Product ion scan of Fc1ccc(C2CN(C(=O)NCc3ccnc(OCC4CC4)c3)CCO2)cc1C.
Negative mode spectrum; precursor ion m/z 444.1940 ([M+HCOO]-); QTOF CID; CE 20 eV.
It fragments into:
151.056 22 C9H8FO-
174.092 35 C11H12NO-
194.099 286 C11H13FNO-
203.082 219 C11H11N2O2-
398.188 999 C22H25FN3O3-
